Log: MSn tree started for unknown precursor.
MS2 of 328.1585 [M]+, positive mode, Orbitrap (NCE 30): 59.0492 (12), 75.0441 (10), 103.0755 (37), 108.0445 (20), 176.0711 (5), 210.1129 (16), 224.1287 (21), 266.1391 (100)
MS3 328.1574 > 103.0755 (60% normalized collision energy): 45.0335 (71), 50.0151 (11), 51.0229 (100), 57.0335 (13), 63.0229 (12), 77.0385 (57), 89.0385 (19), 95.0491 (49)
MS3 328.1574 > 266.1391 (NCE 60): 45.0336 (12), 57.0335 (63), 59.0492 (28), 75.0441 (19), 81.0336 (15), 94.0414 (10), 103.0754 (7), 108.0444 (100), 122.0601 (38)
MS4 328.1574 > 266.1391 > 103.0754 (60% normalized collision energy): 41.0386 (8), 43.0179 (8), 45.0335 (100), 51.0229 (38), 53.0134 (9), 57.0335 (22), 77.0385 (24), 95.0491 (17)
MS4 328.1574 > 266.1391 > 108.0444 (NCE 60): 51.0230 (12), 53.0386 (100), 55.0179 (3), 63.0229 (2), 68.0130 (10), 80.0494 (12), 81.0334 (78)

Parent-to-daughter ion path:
C16H26NO4S+ -(C11H15NO2S)-> C5H11O2+
C16H26NO4S+ -(C2H6S)-> C14H20NO4+ -(C9H9NO2)-> C5H11O2+
C16H26NO4S+ -(C2H6S)-> C14H20NO4+ -(C8H14O3)-> C6H6NO+
Which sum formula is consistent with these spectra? C16H26NO4S+. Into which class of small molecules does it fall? Phenol ethers. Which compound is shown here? Suplatast. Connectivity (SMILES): C(OCC)C(O)COc1ccc(NC(=O)CC[S+](C)C)cc1.
